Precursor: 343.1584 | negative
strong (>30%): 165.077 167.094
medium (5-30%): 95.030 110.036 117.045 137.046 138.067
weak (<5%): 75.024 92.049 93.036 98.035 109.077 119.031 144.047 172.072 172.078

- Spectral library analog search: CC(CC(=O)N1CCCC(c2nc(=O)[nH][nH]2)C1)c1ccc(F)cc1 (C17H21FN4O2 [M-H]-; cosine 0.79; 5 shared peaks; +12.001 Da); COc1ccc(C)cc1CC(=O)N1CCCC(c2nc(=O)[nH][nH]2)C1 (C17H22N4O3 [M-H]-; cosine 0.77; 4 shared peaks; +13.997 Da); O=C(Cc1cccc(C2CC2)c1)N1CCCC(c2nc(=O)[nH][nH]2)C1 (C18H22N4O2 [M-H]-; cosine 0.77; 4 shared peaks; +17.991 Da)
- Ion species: [M-H]-
- Proposed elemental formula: C18H21FN4O2
- Proposed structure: O=C(N1CCCC(c2nc(=O)[nH][nH]2)C1)C1(Cc2ccccc2F)CC1
- Instrument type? Bruker timsTOF Pro 2
- CE: 60 eV
- CCS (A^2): 181.5
